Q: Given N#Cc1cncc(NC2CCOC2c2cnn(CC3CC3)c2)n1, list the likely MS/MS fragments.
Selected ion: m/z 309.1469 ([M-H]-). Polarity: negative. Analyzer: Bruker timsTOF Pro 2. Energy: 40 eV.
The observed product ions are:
77.0141	4	C4HN2-
92.0253	16	C4H2N3-
104.0249	4	C5H2N3-
117.0203	7	C5HN4-
118.0411	2	C6H4N3-
119.0362	100	C5H3N4-
121.0773	67	C7H9N2-
143.0358	4	C7H3N4-
157.0511	3	C8H5N4-
159.0297	4	C7H3N4O-
183.0552	3
309.1484	12	C16H17N6O-
